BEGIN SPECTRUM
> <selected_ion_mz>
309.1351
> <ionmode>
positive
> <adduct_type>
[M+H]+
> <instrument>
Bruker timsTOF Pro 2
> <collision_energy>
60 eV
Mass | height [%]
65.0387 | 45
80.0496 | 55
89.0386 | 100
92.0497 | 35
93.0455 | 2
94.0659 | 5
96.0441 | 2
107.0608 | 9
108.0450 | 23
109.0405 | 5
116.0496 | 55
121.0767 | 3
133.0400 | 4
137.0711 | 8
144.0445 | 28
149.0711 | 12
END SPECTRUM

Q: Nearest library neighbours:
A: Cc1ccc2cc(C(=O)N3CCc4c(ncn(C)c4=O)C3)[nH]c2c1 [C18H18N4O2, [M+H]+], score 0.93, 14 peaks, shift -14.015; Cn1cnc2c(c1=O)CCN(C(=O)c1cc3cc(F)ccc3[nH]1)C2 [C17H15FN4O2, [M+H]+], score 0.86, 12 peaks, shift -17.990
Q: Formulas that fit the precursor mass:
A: C17H16N4O2 (+1.6 ppm), C12H17ClN8 (+4.4 ppm), C11H18F2N4O4 (-5.8 ppm); 35 CHNOPSFCl formulas within 10 ppm
Q: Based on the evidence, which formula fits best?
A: C17H16N4O2
Q: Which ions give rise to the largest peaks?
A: 149.0711 C8H9N2O+, 144.0445 C9H6NO+, 116.0496 C8H6N+, 108.0450 C6H6NO+, 107.0608 C6H7N2+
Q: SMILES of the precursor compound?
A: Cn1cnc2c(c1=O)CCN(C(=O)c1cc3ccccc3[nH]1)C2
